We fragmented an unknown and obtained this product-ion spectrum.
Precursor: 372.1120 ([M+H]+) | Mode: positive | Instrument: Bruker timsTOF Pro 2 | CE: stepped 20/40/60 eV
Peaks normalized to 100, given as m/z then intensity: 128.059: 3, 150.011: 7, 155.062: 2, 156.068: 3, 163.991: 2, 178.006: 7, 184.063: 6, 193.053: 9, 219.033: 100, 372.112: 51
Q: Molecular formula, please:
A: C19H18ClN3O3
Q: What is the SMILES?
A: COc1ccc(NC(=O)c2cn(C)nc2-c2ccccc2Cl)cc1OC
